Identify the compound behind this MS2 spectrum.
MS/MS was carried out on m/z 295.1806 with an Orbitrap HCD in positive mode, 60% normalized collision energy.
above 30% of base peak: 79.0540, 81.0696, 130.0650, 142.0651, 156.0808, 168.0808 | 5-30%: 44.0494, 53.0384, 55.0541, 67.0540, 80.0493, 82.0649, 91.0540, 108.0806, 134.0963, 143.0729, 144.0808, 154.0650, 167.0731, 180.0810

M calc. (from [M+H]+): 295.1806 - 1.0073 = 294.1733 Da
A 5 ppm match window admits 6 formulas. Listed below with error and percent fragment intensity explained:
C19H22N2O +0.4 ppm, 100%
C9H20F2N8O +1.7 ppm, 86%
C16H23FN2O2 -3.5 ppm, 71%
Fragments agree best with C19H22N2O, which has 10 rings plus double bonds and a +0.4 ppm error.
Diagnostic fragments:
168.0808 C12H10N+, loss of C7H13NO
156.0808 C11H10N+, loss of C8H13NO
154.0650 C11H8N+, loss of C8H15NO
142.0651 C10H8N+, loss of C9H15NO
130.0650 C9H8N+, loss of C10H15NO
82.0649 C5H8N+, loss of C14H15NO
81.0696 C6H9+, loss of C13H14N2O
79.0540 C6H7+, loss of C13H16N2O
67.0540 C5H7+, loss of C14H16N2O
Formula C19H22N2O - structure C=CC1CN2CCC1CC2C(O)c1ccnc2ccccc12.
